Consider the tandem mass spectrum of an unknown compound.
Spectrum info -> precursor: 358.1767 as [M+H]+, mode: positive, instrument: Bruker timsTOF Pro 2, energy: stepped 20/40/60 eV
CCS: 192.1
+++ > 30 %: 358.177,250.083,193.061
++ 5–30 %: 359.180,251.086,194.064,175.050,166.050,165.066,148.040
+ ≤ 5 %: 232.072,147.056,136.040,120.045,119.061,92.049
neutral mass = 357.1689
formula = C19H23N3O4
smiles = Cc1c(C(=O)OCC2CC=CCC2C)cnc2c1c(=O)n(C)c(=O)n2C
